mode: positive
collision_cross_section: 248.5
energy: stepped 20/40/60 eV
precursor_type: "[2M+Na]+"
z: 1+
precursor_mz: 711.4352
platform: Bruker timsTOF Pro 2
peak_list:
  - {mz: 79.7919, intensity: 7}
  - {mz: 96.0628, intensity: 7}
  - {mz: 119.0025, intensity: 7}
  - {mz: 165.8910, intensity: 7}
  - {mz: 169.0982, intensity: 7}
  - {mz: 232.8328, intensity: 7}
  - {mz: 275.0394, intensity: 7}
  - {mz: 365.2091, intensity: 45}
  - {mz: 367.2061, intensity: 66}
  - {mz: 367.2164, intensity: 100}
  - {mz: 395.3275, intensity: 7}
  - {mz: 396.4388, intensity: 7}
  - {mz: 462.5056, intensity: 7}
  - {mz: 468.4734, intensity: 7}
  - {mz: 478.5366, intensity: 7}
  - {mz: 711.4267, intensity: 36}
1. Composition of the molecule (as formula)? C19H28N4O2
2. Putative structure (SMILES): CCCC(=O)N1CCCC1C(=O)N1CCC(c2nccc(C)n2)CC1
